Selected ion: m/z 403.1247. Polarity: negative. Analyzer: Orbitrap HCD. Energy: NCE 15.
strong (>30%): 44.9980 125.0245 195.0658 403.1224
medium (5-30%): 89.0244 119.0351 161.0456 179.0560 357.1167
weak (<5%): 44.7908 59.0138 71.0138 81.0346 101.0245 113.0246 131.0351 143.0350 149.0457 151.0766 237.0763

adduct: [M+HCOO]-
neutral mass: 358.1264
formula: C16H22O9
precursor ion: C17H23O11-
fragments: 195.0658 C10H11O4-, 179.0560 C6H11O6-, 125.0245 C6H5O3-, 89.0244 C3H5O3-, 44.9980 CHO2-
class: Organic oxygen compounds > Organooxygen compounds > Carbohydrates and carbohydrate conjugates
smiles: C=CC1C(OC2OC(CO)C(O)C(O)C2O)OC=C2C(=O)OCCC21
name: Sweroside
reported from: Swertia japonica, Lonicera japonica, among others
